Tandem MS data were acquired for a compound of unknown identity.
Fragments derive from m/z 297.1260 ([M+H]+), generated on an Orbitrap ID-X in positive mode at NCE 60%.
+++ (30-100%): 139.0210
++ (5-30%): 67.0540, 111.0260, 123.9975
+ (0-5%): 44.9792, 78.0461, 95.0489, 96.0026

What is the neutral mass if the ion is [M+H]+? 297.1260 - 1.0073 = 296.1187 Da.
Formula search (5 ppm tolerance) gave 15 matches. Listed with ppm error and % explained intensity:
C9H21ClN6OS +0.4 ppm, 16%
C8H21N6O2PS +1.0 ppm, 100%
C12H22F2N2S2 -1.8 ppm, 13%
C14H20N2O3S -2.5 ppm, 100%
C14H23ClF2S +3.4 ppm, 13%
Tied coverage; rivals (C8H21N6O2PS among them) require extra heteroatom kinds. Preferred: C14H20N2O3S, -2.5 ppm, RDBE 6.
Main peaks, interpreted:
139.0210 C7H7OS+, loss of C7H14N2O2
123.9975 C6H4OS+, loss of C8H17N2O2
111.0260 C6H7S+, loss of C8H14N2O3
95.0489 C6H7O+, loss of C8H14N2O2S
67.0540 C5H7+, loss of C9H14N2O3S
Each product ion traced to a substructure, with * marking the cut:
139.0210 *C(=O)c1ccc(CC)s1
123.9975 *Cc1ccc(C(*)=O)s1
111.0260 *c1ccc(CC)s1
Formula C14H20N2O3S - structure CCc1ccc(C(=O)N2CCCN(CC(=O)O)CC2)s1.
